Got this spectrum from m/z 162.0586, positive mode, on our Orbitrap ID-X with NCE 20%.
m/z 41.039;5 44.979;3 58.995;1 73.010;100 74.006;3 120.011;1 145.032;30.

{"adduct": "[M+H]+", "formula": "C6H11NO2S", "fragments": "145.032 C6H9O2S+; 74.006 C2H4NS+; 73.010 C3H5S+; 44.979 CHS+; 41.039 C3H5+", "class": "Carboxylic acids and derivatives / Amino acids, peptides, and analogues", "smiles": "C=CCSCC(N)C(=O)O", "name": "S-allyl-L-cysteine", "reported_from": "Allium sativum, Allium tuberosum"}
